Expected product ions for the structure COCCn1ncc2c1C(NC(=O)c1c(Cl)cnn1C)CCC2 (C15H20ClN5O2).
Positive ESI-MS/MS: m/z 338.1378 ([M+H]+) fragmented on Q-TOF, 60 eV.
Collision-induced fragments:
77.0389	427
80.0497	316
94.0656	447
107.0607	637
121.0764	999
143.0006	311
147.0922	648
149.1079	566
Collision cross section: 178.3
